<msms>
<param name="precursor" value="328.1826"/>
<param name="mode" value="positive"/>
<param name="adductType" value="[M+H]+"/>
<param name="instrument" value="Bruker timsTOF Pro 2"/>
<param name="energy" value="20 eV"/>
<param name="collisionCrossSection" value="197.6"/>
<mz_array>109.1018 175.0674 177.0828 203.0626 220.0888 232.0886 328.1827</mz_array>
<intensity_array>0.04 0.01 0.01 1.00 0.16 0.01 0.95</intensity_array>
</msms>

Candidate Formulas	C21H26ClN (-0.2 ppm), C19H22FN3O (+1.9 ppm), C19H25N3S (-4.9 ppm), C12H27FN3O4P (+9.2 ppm), C9H26N7O4P (-9.4 ppm); 29 CHNOPSFCl formulas within 10 ppm
Formula	C19H22FN3O
Fragments	220.0888 C11H11FN3O+, 203.0626 C11H8FN2O+, 109.1018 C8H13+
Rdbe	10
Groups	amide, benzene ring, pyrazole, aryl fluoride
Smiles	Cn1cc(-c2ccc(F)c(C(=O)NC3CC3C3CCCC3)c2)cn1
